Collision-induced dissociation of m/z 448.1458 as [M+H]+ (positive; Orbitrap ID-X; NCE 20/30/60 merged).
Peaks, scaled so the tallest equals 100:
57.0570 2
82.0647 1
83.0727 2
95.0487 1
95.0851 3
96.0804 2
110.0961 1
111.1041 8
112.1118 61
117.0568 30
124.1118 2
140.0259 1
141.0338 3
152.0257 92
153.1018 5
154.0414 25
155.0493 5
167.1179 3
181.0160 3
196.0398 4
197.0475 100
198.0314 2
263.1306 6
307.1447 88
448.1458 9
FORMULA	C22H26ClN3O3S
SMILES	Cc1cc(Cl)ccc1N(CC(=O)NN=C1CCCCCC1)S(=O)(=O)c1ccccc1
NAME	N-(4-chloro-2-methylphenyl)-N-[2-(2-cycloheptylidenehydrazino)-2-oxoethyl]benzenesulfonamide
